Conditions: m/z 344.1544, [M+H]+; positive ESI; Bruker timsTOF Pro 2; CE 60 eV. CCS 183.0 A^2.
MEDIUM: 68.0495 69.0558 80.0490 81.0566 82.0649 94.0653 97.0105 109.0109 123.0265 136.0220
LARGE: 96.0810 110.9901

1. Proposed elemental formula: C17H21N5OS
2. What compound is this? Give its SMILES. Cc1nc(C)n(CC2CCCN2Cc2cc(-c3cccs3)on2)n1
